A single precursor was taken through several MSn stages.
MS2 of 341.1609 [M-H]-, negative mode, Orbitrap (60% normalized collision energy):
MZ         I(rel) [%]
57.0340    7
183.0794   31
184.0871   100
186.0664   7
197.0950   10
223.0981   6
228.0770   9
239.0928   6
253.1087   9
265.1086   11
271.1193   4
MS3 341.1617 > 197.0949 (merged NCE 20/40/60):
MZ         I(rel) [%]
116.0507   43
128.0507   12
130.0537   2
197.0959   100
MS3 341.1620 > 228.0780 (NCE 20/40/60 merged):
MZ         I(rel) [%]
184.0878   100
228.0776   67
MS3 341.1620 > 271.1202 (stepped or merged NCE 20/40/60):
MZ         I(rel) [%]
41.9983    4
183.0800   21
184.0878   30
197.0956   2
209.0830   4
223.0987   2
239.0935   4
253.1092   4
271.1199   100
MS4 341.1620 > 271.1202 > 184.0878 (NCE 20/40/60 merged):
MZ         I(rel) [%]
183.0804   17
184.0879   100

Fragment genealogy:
C18H21N4O3- -(C6H11NO)-> C12H10N3O2-
C18H21N4O3- -(C4H6O)-> C14H15N4O2- -(C3H5NO2)-> C11H10N3-
{"formula": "C18H22N4O3", "smiles": "O=C(c1ccc(-c2n[nH]c(C3CC3)n2)cc1)N1CCOCC1CCO"}
